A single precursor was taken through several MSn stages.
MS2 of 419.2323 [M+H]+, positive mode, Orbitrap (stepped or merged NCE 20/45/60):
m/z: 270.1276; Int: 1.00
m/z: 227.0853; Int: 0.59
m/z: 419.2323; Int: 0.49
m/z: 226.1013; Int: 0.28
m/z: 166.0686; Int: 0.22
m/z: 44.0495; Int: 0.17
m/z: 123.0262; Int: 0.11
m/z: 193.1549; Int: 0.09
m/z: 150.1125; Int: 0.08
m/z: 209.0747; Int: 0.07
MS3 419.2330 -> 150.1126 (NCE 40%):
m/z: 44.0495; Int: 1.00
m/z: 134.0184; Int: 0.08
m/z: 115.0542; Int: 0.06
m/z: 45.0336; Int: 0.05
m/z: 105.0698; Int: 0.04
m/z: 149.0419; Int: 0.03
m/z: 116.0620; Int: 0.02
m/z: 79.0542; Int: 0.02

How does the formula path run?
C18H35N4O5S+ -(C12H19N3O2S)-> C6H16NO3+
Elemental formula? C18H34N4O5S. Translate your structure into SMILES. C12NC(=O)NC1CSC2CCCCC(=O)NCCOCCOCCOCCN. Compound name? Biotin-PEG3-Amine.
